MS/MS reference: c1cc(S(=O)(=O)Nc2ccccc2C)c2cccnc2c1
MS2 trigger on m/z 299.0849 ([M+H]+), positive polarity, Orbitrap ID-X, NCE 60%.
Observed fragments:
129.0570	999
107.0727	187
106.0649	111
105.0571	66
102.0461	25
161.0470	20
